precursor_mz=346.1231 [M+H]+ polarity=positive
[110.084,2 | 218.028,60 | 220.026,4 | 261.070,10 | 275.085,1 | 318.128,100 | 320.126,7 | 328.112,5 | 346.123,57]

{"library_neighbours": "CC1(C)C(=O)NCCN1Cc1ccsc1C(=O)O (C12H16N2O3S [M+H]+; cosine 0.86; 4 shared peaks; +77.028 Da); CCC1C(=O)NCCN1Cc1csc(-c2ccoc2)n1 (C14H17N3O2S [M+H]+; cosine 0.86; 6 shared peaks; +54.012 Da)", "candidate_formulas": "C14H17F6NO2 (-1.5 ppm), C13H18F2N5O2P (-2.3 ppm), C17H19N3O3S (+3.2 ppm), C10H22ClFN5O3P (+7.4 ppm), C17H16FN3O4 (+9.7 ppm); 70 CHNOPSFCl formulas within 10 ppm", "formula": "C17H19N3O3S", "fragments": "328.112 C17H18N3O2S+; 318.128 C16H20N3O2S+; 261.070 C13H13N2O2S+; 218.028 C11H8NO2S+", "neutral_losses": "H2O (water) to 328.112; CO (carbon monoxide) to 318.128", "rdbe": "10", "groups": "carboxylic acid; lactam; tertiary amine; benzene ring; piperazine; thiazole", "smiles": "CC1(C)C(=O)NCCN1Cc1csc(-c2cccc(C(=O)O)c2)n1", "instrument": "Bruker timsTOF Pro 2", "collision_energy": "20 eV", "ccs": "181.6"}
